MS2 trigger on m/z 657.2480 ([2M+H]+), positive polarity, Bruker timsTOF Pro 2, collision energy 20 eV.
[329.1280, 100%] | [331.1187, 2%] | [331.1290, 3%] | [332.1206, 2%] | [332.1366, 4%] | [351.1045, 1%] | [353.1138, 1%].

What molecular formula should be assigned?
C13H20N4O4S
Peak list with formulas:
329.1280 C13H21N4O4S+
